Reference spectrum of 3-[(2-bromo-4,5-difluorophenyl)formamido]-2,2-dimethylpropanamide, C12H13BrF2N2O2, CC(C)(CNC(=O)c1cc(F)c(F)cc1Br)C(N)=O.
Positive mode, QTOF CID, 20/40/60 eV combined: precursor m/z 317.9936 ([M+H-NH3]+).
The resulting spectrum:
strong (>30%): 218.927
medium (5-30%): 290.001 190.929 112.012
weak (<5%): 140.006
